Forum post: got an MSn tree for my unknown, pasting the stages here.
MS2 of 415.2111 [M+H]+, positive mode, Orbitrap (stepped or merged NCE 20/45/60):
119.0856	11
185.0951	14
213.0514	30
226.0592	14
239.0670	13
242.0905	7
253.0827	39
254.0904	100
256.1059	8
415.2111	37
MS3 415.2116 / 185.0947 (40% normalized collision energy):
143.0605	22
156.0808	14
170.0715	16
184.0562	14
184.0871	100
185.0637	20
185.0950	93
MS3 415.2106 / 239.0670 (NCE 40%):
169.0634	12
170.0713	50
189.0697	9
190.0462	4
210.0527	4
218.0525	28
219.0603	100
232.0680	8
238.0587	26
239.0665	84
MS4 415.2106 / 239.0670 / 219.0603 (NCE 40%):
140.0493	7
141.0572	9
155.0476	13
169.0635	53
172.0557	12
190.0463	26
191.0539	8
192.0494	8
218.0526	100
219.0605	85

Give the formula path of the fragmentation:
C23H26F3N4+, minus C12H15F3N gives C11H11N3+
Assigned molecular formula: C23H25F3N4
Structure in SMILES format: FC(F)(F)c1c(CN2CCC(c3ccccc3)CC2)ccn2c(CC3CC3)nnc12
